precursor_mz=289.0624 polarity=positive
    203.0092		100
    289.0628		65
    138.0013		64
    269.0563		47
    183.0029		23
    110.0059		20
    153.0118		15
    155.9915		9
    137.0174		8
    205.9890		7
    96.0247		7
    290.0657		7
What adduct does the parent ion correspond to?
[M+H]+
Which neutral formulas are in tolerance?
C15H13O4P (-0.1 ppm), C12H11F3N2OS (+2.4 ppm), C10H16F3O2PS (-3.3 ppm), C12H14F2N2S2 (-5.3 ppm), C8H18FN2O2PS2 (+6.9 ppm); 57 CHNOPSFCl formulas within 10 ppm
Which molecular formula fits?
C12H11F3N2OS
Any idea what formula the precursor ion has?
C12H12F3N2OS+
What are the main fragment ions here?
269.0563 C12H11F2N2OS+, 203.0092 C7H5F2N2OS+, 183.0029 C7H4FN2OS+, 138.0013 C6H4NOS+, 110.0059 C5H4NS+
Which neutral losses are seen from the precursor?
FH (hydrogen fluoride) to 269.0563
IHD?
7
Which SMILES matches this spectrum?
O=C(NC1CC=CC1)c1cccnc1SC(F)(F)F
Instrument:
Bruker timsTOF Pro 2
Collision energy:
stepped 20/40/60 eV
CCS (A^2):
160.3
